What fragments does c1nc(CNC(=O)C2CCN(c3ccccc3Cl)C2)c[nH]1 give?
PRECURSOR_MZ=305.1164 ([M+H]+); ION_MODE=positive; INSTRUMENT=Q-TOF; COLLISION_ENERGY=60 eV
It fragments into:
138.011 100 C7H5ClN+
111.000 76 C6H4Cl+
81.046 63 C4H5N2+
180.058 30 C10H11ClN+
140.027 14 C7H7ClN+
178.042 12 C10H9ClN+
144.081 11 C10H10N+
143.074 11 C10H9N+
130.066 10 C9H8N+
117.058 6 C8H7N+
164.026 6 C9H7ClN+
145.089 5 C10H11N+
75.023 4 C6H3+
190.042 4 C11H9ClN+
115.055 4 C9H7+
142.067 2 C10H8N+
99.000 2
